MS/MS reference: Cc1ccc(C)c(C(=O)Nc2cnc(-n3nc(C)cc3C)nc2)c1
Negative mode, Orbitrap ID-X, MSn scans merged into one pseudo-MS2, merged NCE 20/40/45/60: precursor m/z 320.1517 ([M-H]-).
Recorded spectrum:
strong (>30%): 95.0611 120.0563 132.0436 188.0933 214.0726 275.1290 320.1503
medium (5-30%): 41.9980 64.0064 65.0142 90.0094 106.0407 108.0438 119.0484 133.0515 171.0430 173.0699 219.0791 234.1025 276.1242
